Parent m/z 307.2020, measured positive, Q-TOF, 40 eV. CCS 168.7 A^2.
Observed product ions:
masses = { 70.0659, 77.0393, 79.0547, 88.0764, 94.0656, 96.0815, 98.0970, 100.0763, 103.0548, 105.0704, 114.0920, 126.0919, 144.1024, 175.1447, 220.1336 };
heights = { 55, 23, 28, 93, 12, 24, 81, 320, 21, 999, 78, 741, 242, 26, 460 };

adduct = [M+H]+
formula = C17H26N2O3
smiles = Cc1cccc(CC(=O)N(C)CC(O)CN2CCOCC2)c1
